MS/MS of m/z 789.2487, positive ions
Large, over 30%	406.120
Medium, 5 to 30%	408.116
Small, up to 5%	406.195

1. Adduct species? [2M+Na]+
2. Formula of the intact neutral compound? C20H21N3O3S
3. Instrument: Bruker timsTOF Pro 2
4. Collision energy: 40 eV
5. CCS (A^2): 263.9
